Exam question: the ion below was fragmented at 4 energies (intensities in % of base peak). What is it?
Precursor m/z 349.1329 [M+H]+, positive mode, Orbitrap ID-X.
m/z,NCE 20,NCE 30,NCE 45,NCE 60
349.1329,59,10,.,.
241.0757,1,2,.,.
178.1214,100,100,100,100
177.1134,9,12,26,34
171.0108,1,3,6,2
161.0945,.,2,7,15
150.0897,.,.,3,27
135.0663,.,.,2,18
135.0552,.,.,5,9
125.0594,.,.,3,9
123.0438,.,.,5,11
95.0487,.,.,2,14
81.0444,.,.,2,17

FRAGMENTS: 178.1214 C9H14N4+; 177.1134 C9H13N4+; 161.0945 C9H11N3+; 150.0897 C7H10N4+; 135.0663 C6H7N4+; 95.0487 C6H7O+; 81.0444 C4H5N2+
FORMULA: C16H20N4O3S
SMILES: COc1ccc(S(=O)(=O)NCc2ccnc(N3CCCC3)n2)cc1
